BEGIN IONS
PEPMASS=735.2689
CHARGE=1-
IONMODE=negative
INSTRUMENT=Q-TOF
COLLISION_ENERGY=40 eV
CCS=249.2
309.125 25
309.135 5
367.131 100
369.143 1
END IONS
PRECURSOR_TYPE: [2M-H]-. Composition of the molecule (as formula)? C20H20N2O5. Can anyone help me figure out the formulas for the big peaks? 367.131 C20H19N2O5-, 309.125 C18H17N2O3-. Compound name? 2-[3-(5-oxo-7-phenyl-1,4-diazepane-1-carbonyl)phenoxy]acetic acid. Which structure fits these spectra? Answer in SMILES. O=C(O)COc1cccc(C(=O)N2CCNC(=O)CC2c2ccccc2)c1.
